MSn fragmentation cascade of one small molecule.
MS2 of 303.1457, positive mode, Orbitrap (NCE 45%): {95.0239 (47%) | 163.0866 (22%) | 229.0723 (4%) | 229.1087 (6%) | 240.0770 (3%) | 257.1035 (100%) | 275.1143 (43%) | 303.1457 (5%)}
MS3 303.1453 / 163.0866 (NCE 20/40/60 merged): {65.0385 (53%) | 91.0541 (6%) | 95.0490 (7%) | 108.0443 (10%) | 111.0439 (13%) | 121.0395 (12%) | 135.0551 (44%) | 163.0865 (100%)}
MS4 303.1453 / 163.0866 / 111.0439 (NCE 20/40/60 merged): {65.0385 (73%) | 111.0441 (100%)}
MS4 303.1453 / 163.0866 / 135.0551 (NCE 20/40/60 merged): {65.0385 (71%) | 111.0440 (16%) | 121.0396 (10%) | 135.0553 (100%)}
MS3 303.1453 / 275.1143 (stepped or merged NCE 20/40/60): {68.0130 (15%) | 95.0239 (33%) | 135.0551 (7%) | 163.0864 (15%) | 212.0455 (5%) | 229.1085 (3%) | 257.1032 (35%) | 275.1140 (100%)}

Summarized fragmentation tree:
C15H19N4O3+, minus C2H4 gives C13H15N4O3+
By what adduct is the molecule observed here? [M+H]+
Neutral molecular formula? C15H18N4O3
Structure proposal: CCOC(=O)c1cnc(Nc2ccc(OCC)cc2)nc1N
